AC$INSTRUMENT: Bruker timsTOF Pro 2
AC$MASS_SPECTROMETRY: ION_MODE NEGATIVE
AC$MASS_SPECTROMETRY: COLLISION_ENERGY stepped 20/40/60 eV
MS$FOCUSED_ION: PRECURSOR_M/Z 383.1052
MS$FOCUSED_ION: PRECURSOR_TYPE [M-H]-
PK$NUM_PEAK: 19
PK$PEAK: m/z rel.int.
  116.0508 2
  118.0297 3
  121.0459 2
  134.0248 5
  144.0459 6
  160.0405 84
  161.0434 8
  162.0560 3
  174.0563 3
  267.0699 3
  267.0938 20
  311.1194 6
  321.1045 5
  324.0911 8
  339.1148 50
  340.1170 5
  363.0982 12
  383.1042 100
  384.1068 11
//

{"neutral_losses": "FH (hydrogen fluoride) to 363.0982; CO2 (carbon dioxide) to 339.1148", "formula": "C20H17FN2O5", "smiles": "c1cc(F)c2c(c1C(=O)O)CN(C(=O)c1cccc3c1OC(C)C(=O)N3)CC2"}
